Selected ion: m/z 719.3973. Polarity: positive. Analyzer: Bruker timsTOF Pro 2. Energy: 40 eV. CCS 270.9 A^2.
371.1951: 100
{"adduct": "[2M+Na]+", "formula": "C19H28N2O4", "precursor_ion": "C38H56N4NaO8+", "fragments": "371.1951 C19H28N2NaO4+"}
